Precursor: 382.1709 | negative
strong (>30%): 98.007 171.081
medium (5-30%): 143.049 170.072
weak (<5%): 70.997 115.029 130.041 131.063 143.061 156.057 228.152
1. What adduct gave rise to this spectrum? [M-H]-
2. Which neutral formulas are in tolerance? C20H25N5OS (+0.5 ppm), C12H29N7O3S2 (+2.2 ppm), C11H26ClN9O4 (-3.8 ppm), C16H25N5O6 (-6.0 ppm), C17H21N9O2 (-9.5 ppm); 64 CHNOPSFCl formulas within 10 ppm
3. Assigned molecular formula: C20H25N5OS
4. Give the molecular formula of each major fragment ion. 170.072 C10H8N3-; 98.007 C4H4NS-
5. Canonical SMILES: Cc1csc(CNC(=O)c2cc(C3CC3)nc3c2c(C)nn3C(C)(C)C)n1
6. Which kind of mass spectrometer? Bruker timsTOF Pro 2
7. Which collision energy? 60 eV
8. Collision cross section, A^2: 206.1
